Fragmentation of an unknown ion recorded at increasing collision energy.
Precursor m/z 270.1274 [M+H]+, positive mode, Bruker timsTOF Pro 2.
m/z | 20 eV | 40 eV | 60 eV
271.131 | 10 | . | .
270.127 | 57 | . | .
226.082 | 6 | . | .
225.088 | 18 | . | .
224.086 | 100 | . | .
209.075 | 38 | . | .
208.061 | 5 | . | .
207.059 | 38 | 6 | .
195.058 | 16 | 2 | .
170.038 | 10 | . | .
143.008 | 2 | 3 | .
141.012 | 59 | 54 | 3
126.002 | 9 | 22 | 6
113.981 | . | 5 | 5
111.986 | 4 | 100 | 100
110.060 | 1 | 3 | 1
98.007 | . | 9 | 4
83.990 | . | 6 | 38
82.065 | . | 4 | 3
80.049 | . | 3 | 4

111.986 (C4H2NOS+) becomes the base peak at high energy, while 224.086 (C10H14N3OS+) holds that role at low energy.
FRAGMENTS: 224.086 C10H14N3OS+, 209.075 C10H13N2OS+, 207.059 C10H11N2OS+, 195.058 C9H11N2OS+, 170.038 C6H8N3OS+, 141.012 C5H5N2OS+, 126.002 C5H4NOS+, 111.986 C4H2NOS+
FORMULA: C12H19N3O2S
SMILES: CCOC1CCCN(C(=O)c2csc(CN)n2)C1
